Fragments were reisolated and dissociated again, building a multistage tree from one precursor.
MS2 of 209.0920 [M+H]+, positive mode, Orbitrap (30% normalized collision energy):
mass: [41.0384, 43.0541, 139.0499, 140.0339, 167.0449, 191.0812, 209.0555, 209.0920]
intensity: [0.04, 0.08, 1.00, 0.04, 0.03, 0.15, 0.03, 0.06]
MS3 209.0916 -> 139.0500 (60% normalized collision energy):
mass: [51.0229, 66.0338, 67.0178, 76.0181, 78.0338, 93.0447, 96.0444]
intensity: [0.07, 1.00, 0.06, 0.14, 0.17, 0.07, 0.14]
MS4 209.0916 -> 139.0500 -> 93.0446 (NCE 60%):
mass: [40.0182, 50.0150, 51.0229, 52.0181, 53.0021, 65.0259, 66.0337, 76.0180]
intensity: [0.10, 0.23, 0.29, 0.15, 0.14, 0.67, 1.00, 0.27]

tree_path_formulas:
C10H13N2O3+ -(C4H6O)-> C6H7N2O2+ -(CH2O2)-> C5H5N2+
{"formula": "C10H12N2O3", "smiles": "CC(C)C(=O)Nc1cc(C(=O)O)ccn1", "name": "2-isobutyramidoisonicotinic acid"}
